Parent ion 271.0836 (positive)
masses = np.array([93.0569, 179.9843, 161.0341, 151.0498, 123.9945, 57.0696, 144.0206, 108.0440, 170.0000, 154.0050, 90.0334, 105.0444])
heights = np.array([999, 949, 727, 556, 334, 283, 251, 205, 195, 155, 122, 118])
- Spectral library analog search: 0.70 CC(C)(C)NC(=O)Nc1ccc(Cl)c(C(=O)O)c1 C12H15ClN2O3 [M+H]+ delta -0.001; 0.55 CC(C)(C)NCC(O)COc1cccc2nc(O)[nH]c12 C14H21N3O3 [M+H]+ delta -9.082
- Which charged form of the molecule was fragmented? [M+H]+
- Give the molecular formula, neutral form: C12H15ClN2O3
- Fragment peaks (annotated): 179.9843 C8H3ClNO2+; 161.0341 C8H5N2O2+; 151.0498 C7H7N2O2+; 144.0206 C6H7ClNO+; 123.9945 C6H3ClN+; 108.0440 C6H6NO+; 93.0569 C6H7N+; 57.0696 C4H9+
- Can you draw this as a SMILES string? C(=O)(Nc1cc(C(=O)O)ccc1Cl)NC(C)(C)C
- Instrument: Orbitrap ID-X
- CE: NCE 60%
